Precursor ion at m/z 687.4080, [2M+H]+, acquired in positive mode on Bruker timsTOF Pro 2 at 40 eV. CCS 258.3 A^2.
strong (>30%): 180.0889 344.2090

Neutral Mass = 343.2008
Formula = C18H25N5O2
Precursor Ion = C36H51N10O4+
Smiles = c1c[nH]c(=O)c2nnc(CCNC(=O)C3CCC4CCCCC4C3)n12
